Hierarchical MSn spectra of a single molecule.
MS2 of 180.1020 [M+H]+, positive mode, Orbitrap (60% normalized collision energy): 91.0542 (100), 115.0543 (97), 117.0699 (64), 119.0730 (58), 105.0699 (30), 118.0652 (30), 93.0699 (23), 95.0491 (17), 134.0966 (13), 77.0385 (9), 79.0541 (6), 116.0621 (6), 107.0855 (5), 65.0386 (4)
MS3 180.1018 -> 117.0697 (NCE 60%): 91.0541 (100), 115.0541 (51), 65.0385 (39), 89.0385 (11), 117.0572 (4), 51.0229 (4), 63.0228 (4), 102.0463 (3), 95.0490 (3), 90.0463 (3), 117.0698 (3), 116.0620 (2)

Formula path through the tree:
C10H14NO2+ -(CH5NO2)-> C9H9+
FORMULA: C10H13NO2
SMILES: Cc1ccccc1CC(N)C(=O)O
